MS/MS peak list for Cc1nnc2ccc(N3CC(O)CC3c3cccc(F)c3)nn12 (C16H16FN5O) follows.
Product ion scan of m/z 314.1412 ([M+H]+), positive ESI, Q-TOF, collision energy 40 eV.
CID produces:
109.0468(5)
115.0552(5)
123.0627(2)
133.0455(3)
134.0586(5)
135.0672(100)
142.0661(3)
147.0615(6)
150.0781(3)
161.0645(3)
162.0733(22)
163.0846(16)
180.0824(3)
187.0694(5)
192.0890(62)
200.0842(4)
218.0984(3)
229.0890(3)
296.1317(5)
314.1423(59)
